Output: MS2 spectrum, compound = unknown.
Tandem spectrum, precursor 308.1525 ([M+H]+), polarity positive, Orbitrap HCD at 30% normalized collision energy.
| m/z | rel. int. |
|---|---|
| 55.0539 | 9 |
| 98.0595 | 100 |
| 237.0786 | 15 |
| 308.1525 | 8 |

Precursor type [M+H]+; M(neutral) = 308.1525 - 1.0073 = 307.1452 Da.
12 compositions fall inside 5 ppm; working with C16H22ClN3O (+0.3 ppm; RDBE 7).
Breaking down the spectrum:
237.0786 C12H14ClN2O+, loss of pyrrolidine (C4H9N)
98.0595 C5H8NO+, loss of C11H15ClN2
55.0539 C4H7+, loss of C12H16ClN3O
Structural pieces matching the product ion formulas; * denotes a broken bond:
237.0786 *C(=O)N1CCN(c2cc(Cl)ccc2C)CC1
98.0595 *C(=O)N1CCCC1
55.0539 *CCCC*
Identified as Cc1ccc(Cl)cc1N1CCN(C(=O)N2CCCC2)CC1 (molecular formula C16H22ClN3O).
